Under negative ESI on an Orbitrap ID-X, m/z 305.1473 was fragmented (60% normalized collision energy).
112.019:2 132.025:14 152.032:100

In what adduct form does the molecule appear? [M-H]-
Formulas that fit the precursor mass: C9H22ClF3N6 (-0.3 ppm), C17H20F2N2O (+0.7 ppm), C14H27ClN2OS (+4.3 ppm), C20H19FN2 (+4.4 ppm), C15H25F2O2P (-4.7 ppm); 13 CHNOPSFCl formulas within 5 ppm
Which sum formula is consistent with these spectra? C17H20F2N2O
Fragmentation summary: 152.032 C8H4F2N-, 132.025 C8H3FN-
Calc. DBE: 8
SMILES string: c1c(F)cc(F)c2cc(C(=O)NC3CCC(C)(C)CC3)[nH]c12
